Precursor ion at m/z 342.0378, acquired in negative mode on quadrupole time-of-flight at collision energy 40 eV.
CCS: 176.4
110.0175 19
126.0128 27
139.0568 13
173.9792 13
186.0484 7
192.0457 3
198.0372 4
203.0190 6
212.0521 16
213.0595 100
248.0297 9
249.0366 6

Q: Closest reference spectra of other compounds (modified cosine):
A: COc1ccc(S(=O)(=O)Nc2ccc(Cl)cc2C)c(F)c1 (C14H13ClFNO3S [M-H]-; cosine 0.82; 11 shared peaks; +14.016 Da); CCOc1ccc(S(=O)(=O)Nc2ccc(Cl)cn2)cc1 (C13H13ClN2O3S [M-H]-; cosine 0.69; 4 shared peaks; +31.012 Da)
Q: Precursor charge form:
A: [M-H]-
Q: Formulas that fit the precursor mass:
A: C15H15ClFNO3S (+1.6 ppm), C11H14ClF3N3O2P (-3.9 ppm), C12H13ClF3NO5 (+4.8 ppm); 110 CHNOPSFCl formulas within 10 ppm
Q: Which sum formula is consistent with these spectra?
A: C15H15ClFNO3S
Q: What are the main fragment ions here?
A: 203.0190 C8H8FO3S-, 139.0568 C8H8FO-
Q: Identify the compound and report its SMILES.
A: CCOc1cc(S(=O)(=O)Nc2cccc(Cl)c2C)ccc1F
